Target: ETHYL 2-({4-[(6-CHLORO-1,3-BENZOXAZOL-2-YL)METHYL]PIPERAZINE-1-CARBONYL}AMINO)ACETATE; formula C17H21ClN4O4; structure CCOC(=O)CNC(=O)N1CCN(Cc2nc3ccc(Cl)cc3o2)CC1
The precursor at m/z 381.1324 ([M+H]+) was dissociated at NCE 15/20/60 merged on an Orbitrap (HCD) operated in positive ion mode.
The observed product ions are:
high [>30%]: m/z 252.090,99.091
mid [5-30%]: m/z 166.006,70.065,56.049
low [<5%]: m/z 84.068,44.049
